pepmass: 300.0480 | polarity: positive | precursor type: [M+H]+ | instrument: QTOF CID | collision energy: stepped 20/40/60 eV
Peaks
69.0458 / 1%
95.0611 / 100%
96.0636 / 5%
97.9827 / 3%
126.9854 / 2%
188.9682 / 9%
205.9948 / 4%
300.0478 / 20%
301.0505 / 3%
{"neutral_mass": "299.0398", "candidate_formulas": "C11H13N3O3S2 (+3.0 ppm), C10H9F4NO5 (-3.2 ppm), C16H7F2NO3 (+4.4 ppm), C9H10FN7S2 (-5.3 ppm), C11H13F4NS2 (-6.1 ppm); 56 CHNOPSFCl formulas within 10 ppm", "formula": "C11H13N3O3S2", "fragments": "205.9948 C6H8NO3S2+, 188.9682 C6H5O3S2+, 95.0611 C5H7N2+", "smiles": "n1cc[nH]c1C(C)NC(=O)c1ccc(S(C)(=O)=O)s1", "name": "N-[(1R)-1-(1H-imidazol-2-yl)ethyl]-5-methanesulfonylthiophene-2-carboxamide"}
